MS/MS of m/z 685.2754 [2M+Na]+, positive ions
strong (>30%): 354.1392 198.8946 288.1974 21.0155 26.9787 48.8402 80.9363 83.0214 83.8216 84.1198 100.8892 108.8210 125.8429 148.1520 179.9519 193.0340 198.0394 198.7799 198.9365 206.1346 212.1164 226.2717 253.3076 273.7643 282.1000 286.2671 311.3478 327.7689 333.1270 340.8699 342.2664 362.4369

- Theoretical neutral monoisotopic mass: 331.1433
- What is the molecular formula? C19H17N5O
- Sum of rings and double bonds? 14
- Structural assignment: CC(C)c1cc(-c2nc(-c3ccncc3)no2)nn1-c1ccccc1
- Proposed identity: 4-{5-[1-phenyl-5-(propan-2-yl)-1H-pyrazol-3-yl]-1,2,4-oxadiazol-3-yl}pyridine
- Instrument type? Bruker timsTOF Pro 2
- CE: 60 eV
- Collision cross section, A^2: 255.2
